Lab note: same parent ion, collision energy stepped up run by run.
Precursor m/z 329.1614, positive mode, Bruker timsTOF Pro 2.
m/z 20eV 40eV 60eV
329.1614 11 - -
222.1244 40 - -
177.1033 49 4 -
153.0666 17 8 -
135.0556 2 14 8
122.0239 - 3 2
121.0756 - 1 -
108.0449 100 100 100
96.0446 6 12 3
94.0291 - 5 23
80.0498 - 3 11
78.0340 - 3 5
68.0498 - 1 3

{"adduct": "[M+H]+", "formula": "C17H20N4O3", "smiles": "CNC(=O)c1cc(OC2CCN(C(=O)c3cc[nH]c3C)C2)ccn1"}
